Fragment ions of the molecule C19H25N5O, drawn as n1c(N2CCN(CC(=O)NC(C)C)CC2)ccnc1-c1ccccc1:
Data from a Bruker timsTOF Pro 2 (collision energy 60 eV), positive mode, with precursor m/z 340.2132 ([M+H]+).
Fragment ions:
104.0507/29, 155.0613/86, 156.0688/57, 157.0763/21, 171.0913/44, 184.0879/66, 198.1038/100, 224.1190/48.
Ion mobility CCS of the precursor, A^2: 192.9
